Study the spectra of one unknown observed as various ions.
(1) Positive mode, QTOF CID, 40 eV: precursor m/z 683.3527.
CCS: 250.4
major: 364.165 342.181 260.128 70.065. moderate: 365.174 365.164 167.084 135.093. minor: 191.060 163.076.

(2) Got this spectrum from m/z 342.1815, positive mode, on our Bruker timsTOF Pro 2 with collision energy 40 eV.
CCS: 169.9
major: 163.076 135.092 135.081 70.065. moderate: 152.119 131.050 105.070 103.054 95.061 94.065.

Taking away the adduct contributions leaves 341.1727 from 683.3527 as [2M+H]+; 341.1742 from 342.1815 as [M+H]+.
Which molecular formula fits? C19H23N3O3
Which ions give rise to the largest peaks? from the [M+H]+ precursor, 163.076 C10H11O2+; 152.119 C8H14N3+; 135.092 C8H11N2+; 135.081 C9H11O+; 70.065 C4H8N+
SMILES: COc1cccc2c1OCC(C(=O)N1CCCC1c1cnn(C)c1)C2
